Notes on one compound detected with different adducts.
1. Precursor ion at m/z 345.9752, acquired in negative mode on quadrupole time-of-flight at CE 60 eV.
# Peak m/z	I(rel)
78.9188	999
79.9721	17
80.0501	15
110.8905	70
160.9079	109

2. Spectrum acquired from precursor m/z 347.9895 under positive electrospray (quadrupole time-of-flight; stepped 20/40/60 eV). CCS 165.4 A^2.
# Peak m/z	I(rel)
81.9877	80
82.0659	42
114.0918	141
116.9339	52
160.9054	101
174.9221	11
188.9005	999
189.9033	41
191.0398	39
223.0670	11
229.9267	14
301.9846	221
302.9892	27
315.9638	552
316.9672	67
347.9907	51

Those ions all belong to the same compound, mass 346.9825 from 345.9752 as [M-H]-, 346.9822 from 347.9895 as [M+H]+.
Formula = C12H14BrNO4S
Fragments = from the [M+H]+ precursor, 315.9638 C11H11BrNO3S+; 301.9846 C11H13BrNO2S+; 188.9005 C5H2BrOS+; 160.9054 C4H2BrS+; 114.0918 C6H12NO+
Smiles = COCC1(C(=O)O)CCCN1C(=O)c1cc(Br)cs1
Name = 1-(4-bromothiophene-2-carbonyl)-2-(methoxymethyl)pyrrolidine-2-carboxylic acid
